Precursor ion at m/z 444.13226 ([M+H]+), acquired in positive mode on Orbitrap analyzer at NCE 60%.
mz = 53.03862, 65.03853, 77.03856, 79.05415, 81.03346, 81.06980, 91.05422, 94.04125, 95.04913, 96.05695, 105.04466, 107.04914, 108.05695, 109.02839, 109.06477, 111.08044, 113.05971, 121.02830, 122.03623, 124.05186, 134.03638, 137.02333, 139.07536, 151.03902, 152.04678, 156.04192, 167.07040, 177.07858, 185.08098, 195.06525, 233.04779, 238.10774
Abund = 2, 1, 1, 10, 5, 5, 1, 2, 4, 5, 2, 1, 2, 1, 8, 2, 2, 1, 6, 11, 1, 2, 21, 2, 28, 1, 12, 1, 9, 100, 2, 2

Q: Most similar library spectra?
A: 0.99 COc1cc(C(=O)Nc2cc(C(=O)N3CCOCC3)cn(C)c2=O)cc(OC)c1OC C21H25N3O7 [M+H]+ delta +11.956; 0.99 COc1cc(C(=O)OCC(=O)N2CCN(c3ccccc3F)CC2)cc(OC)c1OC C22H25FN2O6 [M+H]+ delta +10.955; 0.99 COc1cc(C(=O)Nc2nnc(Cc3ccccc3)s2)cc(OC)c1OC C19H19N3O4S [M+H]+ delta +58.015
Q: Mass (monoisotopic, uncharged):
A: 443.1248
Q: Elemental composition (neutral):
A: C22H22ClN3O5
Q: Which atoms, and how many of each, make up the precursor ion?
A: C22H23ClN3O5+
Q: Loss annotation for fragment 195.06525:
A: C12H12ClN3O
Q: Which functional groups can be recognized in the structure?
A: amide, methoxy, benzene ring, aryl chloride
Q: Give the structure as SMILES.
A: COc1cc(C(=O)NCCn2nc(-c3ccc(Cl)cc3)ccc2=O)cc(OC)c1OC
